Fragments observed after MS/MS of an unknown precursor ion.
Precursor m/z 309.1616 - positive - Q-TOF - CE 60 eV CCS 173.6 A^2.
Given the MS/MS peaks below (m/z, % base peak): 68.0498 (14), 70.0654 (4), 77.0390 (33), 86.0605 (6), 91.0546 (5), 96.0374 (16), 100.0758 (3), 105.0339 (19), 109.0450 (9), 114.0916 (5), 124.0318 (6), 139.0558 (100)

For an [M+H]+ ion, the uncharged species has mass 309.1616 - 1.0073 = 308.1543 Da.
Within 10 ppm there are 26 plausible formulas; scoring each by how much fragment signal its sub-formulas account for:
C9H21FN8OS +0.1 ppm, 91%
C16H21FN2O3 +2.3 ppm, 100%
C10H22FN6O2P +5.6 ppm, 91%
C9H18F2N8O2 +7.3 ppm, 91%
C11H19F3N6O -9.5 ppm, 91%
Going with C16H21FN2O3 here - most fragments fit it, +2.3 ppm off, RDBE 7.
Explained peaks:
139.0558 C8H8FO+, loss of C8H14N2O2
105.0339 C7H5O+, loss of C9H17FN2O2
96.0374 C6H5F+, loss of C10H17N2O3
77.0390 C6H5+, loss of C10H17FN2O3; phenyl
68.0498 C4H6N+, loss of C12H16FNO3
Fragmentation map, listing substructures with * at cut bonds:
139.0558 *Cc1ccc(OC)c(F)c1
105.0339 *c1ccc(OC)c(*)c1
96.0374 *c1ccc(*)c(F)c1
Conclusion: 1-[(4aS,7aR)-4-methyl-octahydropyrrolo[3,4-b][1,4]oxazin-6-yl]-2-(3-fluoro-4-methoxyphenyl)ethan-1-one, C16H21FN2O3, COc1ccc(CC(=O)N2CC3OCCN(C)C3C2)cc1F.
